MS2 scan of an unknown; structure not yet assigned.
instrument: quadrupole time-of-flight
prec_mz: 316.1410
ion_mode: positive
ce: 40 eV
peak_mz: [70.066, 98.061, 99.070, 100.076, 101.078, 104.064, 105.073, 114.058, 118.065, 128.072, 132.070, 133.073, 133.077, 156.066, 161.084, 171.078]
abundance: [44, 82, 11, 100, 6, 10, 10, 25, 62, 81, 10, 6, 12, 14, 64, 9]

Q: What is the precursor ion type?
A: [M+H]+
Q: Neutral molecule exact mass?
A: 315.1331
Q: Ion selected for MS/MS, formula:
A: C15H18N5O3+
Q: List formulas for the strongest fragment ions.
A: 161.084 C8H9N4+, 128.072 C6H10NO2+, 114.058 C5H8NO2+, 100.076 C5H10NO+, 99.070 C5H9NO+, 98.061 C5H8NO+, 70.066 C4H8N+
Q: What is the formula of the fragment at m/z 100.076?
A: C5H10NO+
Q: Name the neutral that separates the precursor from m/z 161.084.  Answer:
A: C7H9NO3
Q: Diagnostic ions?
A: 70.066 = pyrrolinium (proline/pyrrolidine immonium)
Q: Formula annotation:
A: C15H17N5O3
Q: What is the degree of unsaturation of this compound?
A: 10
Q: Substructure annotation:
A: carboxylic acid; amide; benzene ring; pyrrolidine
Q: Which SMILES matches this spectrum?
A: c1cc(C)ccc1-c1nnn(CC(=O)N2CCCC2C(=O)O)n1
